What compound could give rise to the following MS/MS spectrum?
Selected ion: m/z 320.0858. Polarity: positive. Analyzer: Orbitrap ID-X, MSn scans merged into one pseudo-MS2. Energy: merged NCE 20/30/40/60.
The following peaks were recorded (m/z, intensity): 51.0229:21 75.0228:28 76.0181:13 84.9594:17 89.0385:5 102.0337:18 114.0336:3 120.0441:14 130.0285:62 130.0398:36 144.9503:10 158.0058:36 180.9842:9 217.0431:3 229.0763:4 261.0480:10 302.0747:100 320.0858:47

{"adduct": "[M+H]+", "neutral_mass": "319.0779", "precursor_ion": "C18H14N3OS+", "fragments": "302.0747 C18H12N3S+, 158.0058 C9H4NS+, 130.0285 C8H4NO+", "neutral_losses": "H2O (water) to 302.0747", "formula": "C18H13N3OS", "rdbe": "14", "groups": "amide, nitrile, benzene ring, thiazole", "smiles": "Cc1nc(-c2ccccc2NC(=O)c2cccc(C#N)c2)cs1"}
